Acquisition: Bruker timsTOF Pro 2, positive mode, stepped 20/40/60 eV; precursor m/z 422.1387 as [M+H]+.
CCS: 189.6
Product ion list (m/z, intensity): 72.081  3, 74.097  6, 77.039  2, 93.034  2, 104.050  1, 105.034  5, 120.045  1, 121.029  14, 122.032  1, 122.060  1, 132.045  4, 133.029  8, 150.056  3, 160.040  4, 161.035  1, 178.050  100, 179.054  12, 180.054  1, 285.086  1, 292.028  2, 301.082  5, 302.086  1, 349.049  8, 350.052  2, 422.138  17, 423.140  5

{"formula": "C19H23N3O6S", "smiles": "C(=O)(Nc1cc(S(=O)(=O)N(CC)CC)ccc1O)c1cccc(OCC(N)=O)c1"}
